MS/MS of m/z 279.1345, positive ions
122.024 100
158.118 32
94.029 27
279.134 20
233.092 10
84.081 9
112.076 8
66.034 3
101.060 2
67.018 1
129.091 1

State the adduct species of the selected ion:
[M+H]+
MolecularFormula:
C14H18N2O4
Which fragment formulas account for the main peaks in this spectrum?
158.118 C8H16NO2+, 122.024 C6H4NO2+, 94.029 C5H4NO+
Which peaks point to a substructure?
84.081 = tetrahydropyridinium (piperidine type)
Groups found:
ester, amide, pyridine, piperidine
Write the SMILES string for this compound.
CCOC(=O)C1CCCN(C(=O)c2cccnc2O)C1
MS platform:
Bruker timsTOF Pro 2
Which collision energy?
stepped 20/40/60 eV
Collision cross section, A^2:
161.1
